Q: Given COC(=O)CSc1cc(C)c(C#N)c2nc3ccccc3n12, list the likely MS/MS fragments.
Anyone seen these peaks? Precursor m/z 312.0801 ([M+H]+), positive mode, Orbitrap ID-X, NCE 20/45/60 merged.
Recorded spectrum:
#Product m/z|Abund|label
194.0712|3|C12H8N3+
195.0789|82|
238.0432|5|C13H8N3S+
239.0511|96|
252.0588|2|C14H10N3S+
312.0802|100|C16H14N3O2S+
